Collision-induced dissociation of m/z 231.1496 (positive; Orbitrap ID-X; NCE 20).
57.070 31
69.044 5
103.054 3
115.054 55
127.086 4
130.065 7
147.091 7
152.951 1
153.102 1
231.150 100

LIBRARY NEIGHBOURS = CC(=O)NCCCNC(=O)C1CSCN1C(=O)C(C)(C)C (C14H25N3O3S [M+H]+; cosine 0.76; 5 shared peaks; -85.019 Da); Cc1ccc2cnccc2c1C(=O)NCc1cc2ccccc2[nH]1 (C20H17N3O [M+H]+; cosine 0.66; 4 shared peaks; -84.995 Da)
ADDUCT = [M+H]+
CANDIDATE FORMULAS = C14H18N2O (+1.8 ppm), C11H19FN2O2 (-3.2 ppm)
FORMULA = C14H18N2O
FRAGMENTS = 130.065 C9H8N+, 115.054 C9H7+, 57.070 C4H9+
GROUPS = amide; benzene ring
SMILES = CC(C)(C)C(=O)N1N=CCC1c1ccccc1
